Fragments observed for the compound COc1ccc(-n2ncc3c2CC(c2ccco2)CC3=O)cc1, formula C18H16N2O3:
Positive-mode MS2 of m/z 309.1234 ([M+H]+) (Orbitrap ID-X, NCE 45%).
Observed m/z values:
strong (>30%): 121.028 [C7H5O2+]
medium (5-30%): 65.038 [C5H5+] 187.087 [C11H11N2O+] 199.087 [C12H11N2O+] 309.124 [C18H17N2O3+]
weak (<5%): 81.033 [C5H5O+] 93.033 [C6H5O+] 139.050 172.063 [C10H8N2O+] 172.076 [C11H10NO+] 184.063 [C11H8N2O+] 188.094 [C11H12N2O+] 189.102 [C11H13N2O+] 213.103 [C13H13N2O+] 215.082 [C12H11N2O2+] 266.105 [C16H14N2O2+] 267.113 [C16H15N2O2+]
